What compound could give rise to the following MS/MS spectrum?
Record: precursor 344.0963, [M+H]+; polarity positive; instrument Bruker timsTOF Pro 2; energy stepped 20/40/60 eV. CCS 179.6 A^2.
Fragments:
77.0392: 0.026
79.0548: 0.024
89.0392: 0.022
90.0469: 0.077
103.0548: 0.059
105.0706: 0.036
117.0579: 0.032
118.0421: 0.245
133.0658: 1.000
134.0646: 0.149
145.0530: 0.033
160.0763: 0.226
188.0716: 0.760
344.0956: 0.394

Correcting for [M+H]+, the parent compound comes out at 344.0963 - 1.0073 = 343.0890 Da.
Formula: C18H17NO4S, +3.5 ppm, RDBE 11 (one of 84 candidates at 10 ppm).
Fragment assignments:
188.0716 C11H10NO2+, loss of C7H8O2S
160.0763 C10H10NO+, loss of C8H8O3S
145.0530 C9H7NO+, loss of C9H11O3S
117.0579 C8H7N+, loss of C10H11O4S
90.0469 C7H6+, loss of C11H12NO4S
The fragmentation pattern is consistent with COc1ccc(-c2nc(CS(=O)(=O)c3ccc(C)cc3)co2)cc1, formula C18H17NO4S.
